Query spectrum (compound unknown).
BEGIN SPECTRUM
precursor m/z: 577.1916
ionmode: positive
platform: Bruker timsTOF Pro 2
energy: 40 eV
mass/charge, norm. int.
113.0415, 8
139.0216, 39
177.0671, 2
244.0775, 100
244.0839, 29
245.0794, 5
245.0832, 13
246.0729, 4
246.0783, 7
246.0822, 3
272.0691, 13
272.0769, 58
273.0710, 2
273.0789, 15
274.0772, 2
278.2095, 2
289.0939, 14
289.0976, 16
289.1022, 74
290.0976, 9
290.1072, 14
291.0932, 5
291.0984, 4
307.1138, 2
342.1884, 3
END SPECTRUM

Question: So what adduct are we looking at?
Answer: [2M+H]+
Question: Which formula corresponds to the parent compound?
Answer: C15H16N2O2S
Question: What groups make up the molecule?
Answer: amide; benzene ring; thiophene
Question: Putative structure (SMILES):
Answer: Cc1cc(C(=O)Nc2ccc(CC(N)=O)cc2)c(C)s1
